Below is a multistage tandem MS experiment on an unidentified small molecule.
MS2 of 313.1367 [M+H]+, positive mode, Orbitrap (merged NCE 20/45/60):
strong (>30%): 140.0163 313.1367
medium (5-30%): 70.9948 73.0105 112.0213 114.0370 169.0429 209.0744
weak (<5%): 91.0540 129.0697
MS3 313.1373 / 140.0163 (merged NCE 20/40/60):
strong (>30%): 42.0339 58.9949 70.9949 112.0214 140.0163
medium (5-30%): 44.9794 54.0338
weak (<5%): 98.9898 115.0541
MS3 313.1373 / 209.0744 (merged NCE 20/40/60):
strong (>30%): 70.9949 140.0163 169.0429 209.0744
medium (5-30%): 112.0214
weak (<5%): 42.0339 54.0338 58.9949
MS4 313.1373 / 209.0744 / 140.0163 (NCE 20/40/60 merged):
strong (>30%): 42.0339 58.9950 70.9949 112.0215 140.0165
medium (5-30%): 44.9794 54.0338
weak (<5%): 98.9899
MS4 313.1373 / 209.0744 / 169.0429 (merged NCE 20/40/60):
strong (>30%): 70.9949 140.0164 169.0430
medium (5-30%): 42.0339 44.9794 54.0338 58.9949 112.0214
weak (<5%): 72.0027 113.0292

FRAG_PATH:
C18H21N2OS+, minus C12H15N gives C6H6NOS+
C18H21N2OS+, minus C8H8 gives C10H13N2OS+, minus C4H7N gives C6H6NOS+
C18H21N2OS+, minus C8H8 gives C10H13N2OS+, minus C3H4 gives C7H9N2OS+
1. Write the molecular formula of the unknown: C18H20N2OS
2. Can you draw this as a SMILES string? Cc1nc(C)c(C(=O)N2CC3(CC(c4ccccc4)C3)C2)s1
3. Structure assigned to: 2-(2,4-dimethyl-1,3-thiazole-5-carbonyl)-6-phenyl-2-azaspiro[3.3]heptane
